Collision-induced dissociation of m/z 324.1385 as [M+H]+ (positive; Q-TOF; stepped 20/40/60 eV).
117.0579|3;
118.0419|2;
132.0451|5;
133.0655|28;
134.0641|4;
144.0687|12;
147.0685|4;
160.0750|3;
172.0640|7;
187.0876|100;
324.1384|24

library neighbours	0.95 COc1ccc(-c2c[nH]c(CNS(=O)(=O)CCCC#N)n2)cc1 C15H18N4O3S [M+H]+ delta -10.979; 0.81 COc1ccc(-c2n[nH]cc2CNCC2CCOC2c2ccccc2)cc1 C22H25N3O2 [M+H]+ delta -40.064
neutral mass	323.1304
formula	C15H21N3O3S
precursor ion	C15H22N3O3S+
fragments	187.0876 C11H11N2O+; 172.0640 C10H8N2O+; 144.0687 C9H8N2+; 134.0641 C5H12NOS+
rdbe	7
smiles	CCCCS(=O)(=O)NCc1nc(-c2ccc(OC)cc2)c[nH]1
